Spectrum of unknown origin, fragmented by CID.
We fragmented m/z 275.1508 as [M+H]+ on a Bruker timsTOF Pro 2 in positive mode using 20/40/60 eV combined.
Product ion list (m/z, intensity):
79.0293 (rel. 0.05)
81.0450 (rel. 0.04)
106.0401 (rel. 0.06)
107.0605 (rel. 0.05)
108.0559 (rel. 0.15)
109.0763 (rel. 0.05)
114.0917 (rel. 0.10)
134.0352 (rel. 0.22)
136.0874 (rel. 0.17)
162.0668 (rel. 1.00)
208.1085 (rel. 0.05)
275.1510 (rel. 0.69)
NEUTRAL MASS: 274.1430
PRECURSOR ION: C14H19N4O2+
FRAGMENTS: 162.0668 C8H8N3O+; 136.0874 C7H10N3+; 134.0352 C6H4N3O+
FORMULA: C14H18N4O2
RDBE: 8
GROUPS: urea; pyrimidine
SMILES: O=C(Nc1cnc(C2CC2)nc1)NC1CC2CCC1O2
